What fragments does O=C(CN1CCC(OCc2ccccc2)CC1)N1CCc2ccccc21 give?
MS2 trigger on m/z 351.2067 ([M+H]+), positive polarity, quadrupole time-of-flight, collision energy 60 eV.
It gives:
peak_mz: 65.039; 70.066; 91.054; 96.081; 98.097; 117.057; 132.081
int: 3; 6; 100; 6; 9; 3; 14
CCS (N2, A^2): 193.9
